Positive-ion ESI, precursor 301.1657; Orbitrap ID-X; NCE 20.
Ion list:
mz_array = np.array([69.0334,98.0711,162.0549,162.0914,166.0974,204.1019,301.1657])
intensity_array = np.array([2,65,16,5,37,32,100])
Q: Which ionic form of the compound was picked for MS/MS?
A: [M+H]+
Q: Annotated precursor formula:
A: C16H21N4O2+
Q: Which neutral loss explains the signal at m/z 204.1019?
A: C4H7N3
Q: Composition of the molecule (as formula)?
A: C16H20N4O2
Q: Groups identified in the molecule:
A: amide, ketone, benzene ring
Q: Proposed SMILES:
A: CC(=O)c1cccc(NC(=O)CC(C)n2nc(C)nc2C)c1
